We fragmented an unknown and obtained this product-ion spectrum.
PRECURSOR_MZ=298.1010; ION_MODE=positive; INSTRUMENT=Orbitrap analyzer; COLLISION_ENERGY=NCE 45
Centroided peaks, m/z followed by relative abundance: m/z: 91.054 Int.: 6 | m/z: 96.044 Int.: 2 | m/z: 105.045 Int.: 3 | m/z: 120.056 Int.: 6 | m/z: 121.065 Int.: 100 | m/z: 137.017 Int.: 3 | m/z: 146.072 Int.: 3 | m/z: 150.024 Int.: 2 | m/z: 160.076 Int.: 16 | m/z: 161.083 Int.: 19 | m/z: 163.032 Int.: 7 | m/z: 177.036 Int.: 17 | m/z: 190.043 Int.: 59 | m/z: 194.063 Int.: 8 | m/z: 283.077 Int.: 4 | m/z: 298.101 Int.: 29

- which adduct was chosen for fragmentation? [M+H]+
- MolecularFormula: C16H15N3OS
- Functional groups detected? methoxy; aniline nitrogen; benzene ring; pyridine; thiazole
- Proposed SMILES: COc1cccc(Cc2csc(Nc3ccccn3)n2)c1
